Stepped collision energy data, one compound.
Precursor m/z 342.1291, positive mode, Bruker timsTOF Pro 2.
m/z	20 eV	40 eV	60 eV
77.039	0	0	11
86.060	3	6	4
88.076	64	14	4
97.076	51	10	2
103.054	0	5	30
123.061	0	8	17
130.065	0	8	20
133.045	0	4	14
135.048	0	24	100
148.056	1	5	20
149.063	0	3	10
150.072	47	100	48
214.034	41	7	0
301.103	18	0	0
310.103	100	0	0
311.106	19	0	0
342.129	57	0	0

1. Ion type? [M+H]+
2. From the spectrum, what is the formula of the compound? C15H20FN3O3S
3. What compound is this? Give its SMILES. COCCN(CCC#N)S(=O)(=O)N1CCc2cc(F)ccc2C1
4. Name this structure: 3-{[(6-fluoro-1,2,3,4-tetrahydroisoquinolin-2-yl)sulfonyl](2-methoxyethyl)amino}propanenitrile
